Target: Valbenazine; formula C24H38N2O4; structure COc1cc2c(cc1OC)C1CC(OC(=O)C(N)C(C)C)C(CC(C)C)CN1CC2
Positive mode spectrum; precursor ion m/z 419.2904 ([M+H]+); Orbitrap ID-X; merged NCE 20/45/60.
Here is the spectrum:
302.2117:100[C19H28NO2+] 192.1021:48[C11H14NO2+] 205.1100:32[C12H15NO2+] 190.0865:24[C11H12NO2+] 165.0912:20[C10H13O2+] 419.2903:15[C24H39N2O4+] 69.0698:11[C5H9+] 55.0543:8[C4H7+] 150.0676:5[C9H10O2+] 320.2223:5[C19H30NO3+] 177.0916:5[C11H13O2+] 177.0781:5[C10H11NO2+] 203.1070:4[C13H15O2+] 300.1963:4[C19H26NO2+] 189.0911:4[C12H13O2+] 217.1226:3[C14H17O2+]
